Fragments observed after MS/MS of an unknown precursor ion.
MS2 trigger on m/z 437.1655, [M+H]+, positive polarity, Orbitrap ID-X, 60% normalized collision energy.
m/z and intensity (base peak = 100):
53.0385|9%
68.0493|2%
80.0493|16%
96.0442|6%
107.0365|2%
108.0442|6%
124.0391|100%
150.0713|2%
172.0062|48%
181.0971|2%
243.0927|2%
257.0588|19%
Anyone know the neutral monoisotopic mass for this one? 436.1581. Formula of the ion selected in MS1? C20H26FN4O4S+. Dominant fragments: 257.0588 C10H13N2O4S+; 172.0062 C6H6NO3S+; 80.0493 C5H6N+. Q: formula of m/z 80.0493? C5H6N+. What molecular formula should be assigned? C20H25FN4O4S. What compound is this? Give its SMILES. Cn1cc(S(=O)(=O)N2CCOCC2)cc1C(=O)N1CCN(c2ccc(F)cc2)CC1. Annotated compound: 4-({5-[4-(4-FLUOROPHENYL)PIPERAZINE-1-CARBONYL]-1-METHYL-1H-PYRROL-3-YL}SULFONYL)MORPHOLINE.
